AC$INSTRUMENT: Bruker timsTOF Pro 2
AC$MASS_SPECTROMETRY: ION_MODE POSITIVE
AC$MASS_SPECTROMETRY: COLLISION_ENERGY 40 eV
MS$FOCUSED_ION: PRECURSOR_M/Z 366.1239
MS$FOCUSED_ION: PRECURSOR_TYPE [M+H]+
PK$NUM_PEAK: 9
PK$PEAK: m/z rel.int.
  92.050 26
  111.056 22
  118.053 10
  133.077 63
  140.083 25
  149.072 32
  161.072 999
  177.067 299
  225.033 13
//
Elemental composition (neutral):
C15H19N5O4S
Annotated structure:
C12CNC(=O)N1CCN(S(=O)(=O)c1ccc3c(c1)n(C)c(=O)n3C)C2
